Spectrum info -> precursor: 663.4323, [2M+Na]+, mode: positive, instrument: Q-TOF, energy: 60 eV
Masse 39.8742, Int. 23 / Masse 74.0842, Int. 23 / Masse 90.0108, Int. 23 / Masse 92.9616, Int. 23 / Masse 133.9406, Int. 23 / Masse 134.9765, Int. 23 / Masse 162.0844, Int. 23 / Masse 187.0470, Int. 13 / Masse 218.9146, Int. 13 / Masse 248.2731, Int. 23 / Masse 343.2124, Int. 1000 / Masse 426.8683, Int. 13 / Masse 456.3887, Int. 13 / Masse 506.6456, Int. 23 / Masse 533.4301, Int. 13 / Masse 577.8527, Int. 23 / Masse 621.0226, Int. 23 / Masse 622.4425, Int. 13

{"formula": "C17H28N4O2", "smiles": "CC1CCC(Nc2cnn(CC(=O)N3CCOCC3)c2)C(C)C1", "name": "2-{4-[(2,4-dimethylcyclohexyl)amino]-1H-pyrazol-1-yl}-1-(morpholin-4-yl)ethan-1-one"}
